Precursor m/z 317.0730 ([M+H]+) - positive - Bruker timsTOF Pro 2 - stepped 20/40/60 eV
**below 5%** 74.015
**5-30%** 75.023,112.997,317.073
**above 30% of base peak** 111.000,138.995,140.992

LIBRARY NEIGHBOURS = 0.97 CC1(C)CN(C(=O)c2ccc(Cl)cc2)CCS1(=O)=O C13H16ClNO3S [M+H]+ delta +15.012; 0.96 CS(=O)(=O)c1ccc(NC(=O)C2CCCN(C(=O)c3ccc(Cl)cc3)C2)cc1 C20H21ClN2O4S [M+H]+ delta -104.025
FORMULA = C13H17ClN2O3S
RDBE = 6
SMILES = CS(=O)(=O)N1CCCN(C(=O)c2ccccc2Cl)CC1
